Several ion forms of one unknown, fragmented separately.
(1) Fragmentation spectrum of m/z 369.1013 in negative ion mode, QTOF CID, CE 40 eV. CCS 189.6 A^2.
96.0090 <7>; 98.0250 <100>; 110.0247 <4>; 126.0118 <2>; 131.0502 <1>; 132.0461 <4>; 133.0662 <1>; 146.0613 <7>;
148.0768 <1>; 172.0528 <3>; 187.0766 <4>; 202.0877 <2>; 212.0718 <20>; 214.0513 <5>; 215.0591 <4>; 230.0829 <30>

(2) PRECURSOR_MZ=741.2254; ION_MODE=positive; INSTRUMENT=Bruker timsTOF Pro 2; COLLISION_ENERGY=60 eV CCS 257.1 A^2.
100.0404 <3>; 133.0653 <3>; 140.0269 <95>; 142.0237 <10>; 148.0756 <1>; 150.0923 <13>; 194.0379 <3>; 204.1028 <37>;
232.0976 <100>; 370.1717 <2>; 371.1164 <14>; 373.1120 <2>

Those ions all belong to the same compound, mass 370.1086 from 369.1013 as [M-H]-, 370.1091 from 741.2254 as [2M+H]+.
Q: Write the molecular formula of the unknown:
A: C20H19ClN2O3
Q: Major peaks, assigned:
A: from the [M-H]- precursor, 230.0829 C13H12NO3-; 212.0718 C13H10NO2-; 146.0613 C9H8NO-; 98.0250 C4H4NO2-; 96.0090 C4H2NO2-
Q: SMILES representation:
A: c1ccc(N2CC(C(=O)N3CCc4c(O)cccc4C3)CC2=O)c(Cl)c1
Q: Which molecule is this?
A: 1-(2-chlorophenyl)-4-(5-hydroxy-1,2,3,4-tetrahydroisoquinoline-2-carbonyl)pyrrolidin-2-one
